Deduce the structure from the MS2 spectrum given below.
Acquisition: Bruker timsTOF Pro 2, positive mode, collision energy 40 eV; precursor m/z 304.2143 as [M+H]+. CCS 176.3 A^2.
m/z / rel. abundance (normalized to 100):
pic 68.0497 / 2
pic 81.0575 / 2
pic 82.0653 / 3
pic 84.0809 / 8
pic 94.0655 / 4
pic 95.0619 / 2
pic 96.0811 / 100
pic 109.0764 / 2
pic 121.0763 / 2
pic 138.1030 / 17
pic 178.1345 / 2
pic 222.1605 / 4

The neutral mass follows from [M+H]+ as 304.2143 - 1.0073 = 303.2070 Da.
The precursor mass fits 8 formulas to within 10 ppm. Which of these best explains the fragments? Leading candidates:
C13H26FN5O2 -0.1 ppm, 96%
C14H30N3O2P -1.8 ppm, 94%
C16H25N5O +3.7 ppm, 100%
C13H29N5OS -7.4 ppm, 94%
The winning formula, C16H25N5O, shows a +3.7 ppm deviation and RDBE 7.
Proposed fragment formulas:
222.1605 C12H20N3O+, loss of C4H6N2
138.1030 C7H12N3+, loss of C9H14N2O
96.0811 C6H10N+, loss of C10H16N4O
94.0655 C6H8N+, loss of C10H18N4O
84.0809 C5H10N+, loss of C11H16N4O
Substructures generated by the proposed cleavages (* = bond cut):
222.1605 *CC1CCCN1Cc1noc(CC(C)C)n1
96.0811 *CC1CCCN1C*
94.0655 *CC1CCCN1C*
Our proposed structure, Cc1cnn(CC2CCCN2Cc2noc(CC(C)C)n2)c1, matches the formula C16H25N5O.
